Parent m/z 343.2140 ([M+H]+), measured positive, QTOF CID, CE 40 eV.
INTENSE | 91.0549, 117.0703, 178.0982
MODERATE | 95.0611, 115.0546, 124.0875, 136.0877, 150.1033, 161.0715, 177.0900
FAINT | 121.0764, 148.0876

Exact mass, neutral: 342.2056. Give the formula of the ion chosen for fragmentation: C19H27N4O2+. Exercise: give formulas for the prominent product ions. 178.0982 C9H12N3O+, 117.0703 C9H9+, 91.0549 C7H7+. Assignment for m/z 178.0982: C9H12N3O+. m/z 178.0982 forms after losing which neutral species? C10H15NO. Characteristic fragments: 91.0549 = benzyl/tropylium. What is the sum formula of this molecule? C19H26N4O2. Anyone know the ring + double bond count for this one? 9. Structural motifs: lactam, methoxy, secondary amine, benzene ring, pyrazole. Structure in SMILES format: c1nn(C)cc1C1NC(=O)CCC1NC(COC)Cc1ccccc1. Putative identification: (5R,6S)-5-[(1-methoxy-3-phenylpropan-2-yl)amino]-6-(1-methyl-1H-pyrazol-4-yl)piperidin-2-one.
